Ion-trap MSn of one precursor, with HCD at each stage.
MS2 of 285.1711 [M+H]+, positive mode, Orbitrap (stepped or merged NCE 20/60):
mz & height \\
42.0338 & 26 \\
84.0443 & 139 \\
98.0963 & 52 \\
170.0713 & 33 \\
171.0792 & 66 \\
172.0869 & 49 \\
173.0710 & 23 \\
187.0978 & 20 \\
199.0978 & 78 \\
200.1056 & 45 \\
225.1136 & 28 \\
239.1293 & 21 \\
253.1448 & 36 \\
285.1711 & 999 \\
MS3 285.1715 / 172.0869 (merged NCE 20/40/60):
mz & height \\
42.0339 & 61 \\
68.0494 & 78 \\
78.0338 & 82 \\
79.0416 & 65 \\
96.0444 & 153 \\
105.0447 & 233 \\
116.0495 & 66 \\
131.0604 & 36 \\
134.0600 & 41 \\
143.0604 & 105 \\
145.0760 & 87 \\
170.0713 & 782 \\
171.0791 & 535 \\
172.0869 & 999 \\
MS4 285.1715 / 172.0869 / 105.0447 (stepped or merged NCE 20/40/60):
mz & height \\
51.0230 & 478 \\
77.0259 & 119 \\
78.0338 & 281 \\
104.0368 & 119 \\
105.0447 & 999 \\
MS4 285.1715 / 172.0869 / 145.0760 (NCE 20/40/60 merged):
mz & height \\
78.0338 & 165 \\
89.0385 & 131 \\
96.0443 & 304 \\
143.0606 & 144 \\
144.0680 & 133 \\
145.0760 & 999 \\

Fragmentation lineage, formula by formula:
C16H21N4O+, minus C6H11NO gives C10H10N3+, minus C4H5N gives C6H5N2+
C16H21N4O+, minus C6H11NO gives C10H10N3+, minus CHN gives C9H9N2+
{"formula": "C16H20N4O", "smiles": "Cc1cc(N2CCC(CO)CC2)nc(-c2cccnc2)n1"}
